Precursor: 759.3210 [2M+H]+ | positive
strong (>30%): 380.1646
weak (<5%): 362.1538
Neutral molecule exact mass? 379.1566. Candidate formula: C18H25N3O4S. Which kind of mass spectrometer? Bruker timsTOF Pro 2. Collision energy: 40 eV. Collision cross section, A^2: 274.0.
